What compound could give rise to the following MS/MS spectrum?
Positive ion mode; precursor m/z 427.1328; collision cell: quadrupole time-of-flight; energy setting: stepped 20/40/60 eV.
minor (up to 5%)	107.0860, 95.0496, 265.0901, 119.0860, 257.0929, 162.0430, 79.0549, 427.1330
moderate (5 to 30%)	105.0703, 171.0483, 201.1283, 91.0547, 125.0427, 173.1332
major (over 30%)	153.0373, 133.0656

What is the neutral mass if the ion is [M+H]+? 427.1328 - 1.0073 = 426.1255 Da.
248 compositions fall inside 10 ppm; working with C22H22N2O5S (+1.4 ppm; RDBE 13).
Given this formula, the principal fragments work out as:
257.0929 C14H13N2O3+, loss of C8H10O2S
171.0483 C8H11O2S+, loss of C14H12N2O3
153.0373 C8H9OS+, loss of C14H14N2O4
125.0427 C7H9S+, loss of C15H14N2O5
107.0860 C8H11+, loss of C14H12N2O5S
105.0703 C8H9+, loss of C14H14N2O5S
95.0496 C6H7O+, loss of C16H16N2O4S
91.0547 C7H7+, loss of C15H16N2O5S
Everything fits Cc1ccc(S(=O)(=O)C2(c3nc(-c4ccc5c(c4)OCO5)no3)CCCC2)cc1C, a C22H22N2O5S molecule.
